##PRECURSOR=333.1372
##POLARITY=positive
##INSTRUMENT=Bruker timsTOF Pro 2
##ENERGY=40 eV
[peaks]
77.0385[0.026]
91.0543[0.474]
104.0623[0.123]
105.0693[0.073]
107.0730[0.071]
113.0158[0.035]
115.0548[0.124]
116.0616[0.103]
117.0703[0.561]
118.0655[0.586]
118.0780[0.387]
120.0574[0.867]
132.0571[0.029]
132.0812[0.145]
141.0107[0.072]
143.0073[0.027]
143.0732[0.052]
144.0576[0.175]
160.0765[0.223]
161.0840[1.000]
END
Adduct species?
[M+H]+
Formula:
C18H21ClN2O2
Can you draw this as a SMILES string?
CN(C)Cc1ccc(CNC(=O)COc2ccccc2Cl)cc1
